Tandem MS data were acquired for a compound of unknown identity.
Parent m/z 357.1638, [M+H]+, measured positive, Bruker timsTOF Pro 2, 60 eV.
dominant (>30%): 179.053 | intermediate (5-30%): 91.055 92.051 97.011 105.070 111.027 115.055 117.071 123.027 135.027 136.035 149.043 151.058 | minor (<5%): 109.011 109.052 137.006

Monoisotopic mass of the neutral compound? 356.1558. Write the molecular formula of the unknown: C20H24N2O2S. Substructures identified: amide, pyridine, pyrrolidine, thiophene. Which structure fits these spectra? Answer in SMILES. CC1CCc2c(C(=O)N3CCC(OCc4ccncc4)C3)csc2C1.
